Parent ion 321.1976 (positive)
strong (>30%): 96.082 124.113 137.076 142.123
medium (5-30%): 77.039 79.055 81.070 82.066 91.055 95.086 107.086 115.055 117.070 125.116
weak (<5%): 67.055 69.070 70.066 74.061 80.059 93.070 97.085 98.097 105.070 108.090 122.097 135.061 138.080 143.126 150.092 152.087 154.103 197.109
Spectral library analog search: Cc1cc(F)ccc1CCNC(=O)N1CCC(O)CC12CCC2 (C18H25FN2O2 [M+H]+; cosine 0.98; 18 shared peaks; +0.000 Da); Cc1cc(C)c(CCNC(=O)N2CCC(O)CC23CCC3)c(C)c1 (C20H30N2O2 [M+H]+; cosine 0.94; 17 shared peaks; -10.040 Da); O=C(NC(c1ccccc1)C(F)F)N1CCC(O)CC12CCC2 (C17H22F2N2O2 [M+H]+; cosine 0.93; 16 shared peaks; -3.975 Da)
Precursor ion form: [M+H]+
Possible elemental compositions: C18H25FN2O2 (+1.0 ppm), C21H24N2O (+4.6 ppm), C14H21FN8 (+9.4 ppm); 18 CHNOPSFCl formulas within 10 ppm
What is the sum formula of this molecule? C18H25FN2O2
Can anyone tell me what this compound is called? N-[2-(2-fluoro-5-methylphenyl)ethyl]-8-hydroxy-5-azaspiro[3.5]nonane-5-carboxamide
In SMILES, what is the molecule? Cc1ccc(F)c(CCNC(=O)N2CCC(O)CC23CCC3)c1
Which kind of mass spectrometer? Bruker timsTOF Pro 2
Which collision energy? 40 eV
CCS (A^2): 172.8
